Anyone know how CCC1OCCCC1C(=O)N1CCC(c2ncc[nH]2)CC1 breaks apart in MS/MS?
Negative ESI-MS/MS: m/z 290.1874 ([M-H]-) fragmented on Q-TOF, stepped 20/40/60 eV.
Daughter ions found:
93.046 33 C5H5N2-
106.055 57 C6H6N2-
121.077 215 C7H9N2-
133.077 48 C8H9N2-
148.088 53 C8H10N3-
150.104 999 C8H12N3-
290.188 880 C16H24N3O2-
Collision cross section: 176.6
